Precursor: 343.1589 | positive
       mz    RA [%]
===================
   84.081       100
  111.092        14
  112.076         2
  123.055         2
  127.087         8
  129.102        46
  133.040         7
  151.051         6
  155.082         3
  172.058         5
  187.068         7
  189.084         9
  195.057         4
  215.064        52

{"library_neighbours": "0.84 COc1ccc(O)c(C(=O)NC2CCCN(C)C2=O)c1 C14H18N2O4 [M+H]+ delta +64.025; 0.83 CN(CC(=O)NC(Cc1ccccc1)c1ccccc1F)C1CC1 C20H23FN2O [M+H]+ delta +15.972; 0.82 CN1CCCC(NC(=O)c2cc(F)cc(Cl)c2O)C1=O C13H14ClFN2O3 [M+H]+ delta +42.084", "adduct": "[M+H]+", "neutral_mass": "342.1503", "candidate_formulas": "C16H24FN2O3P (+2.2 ppm), C13H26O10 (-2.8 ppm), C15H20F2N4O3 (+3.7 ppm), C20H23ClN2O (+5.1 ppm); 51 CHNOPSFCl formulas within 10 ppm", "formula": "C15H20F2N4O3", "precursor_ion": "C15H21F2N4O3+", "diagnostic_ions": "84.081 = tetrahydropyridinium (piperidine type)", "smiles": "C1(C)CCNC(=O)C1NC(=O)NCc1ccnc(OCC(F)F)c1", "instrument": "Bruker timsTOF Pro 2", "collision_energy": "40 eV"}
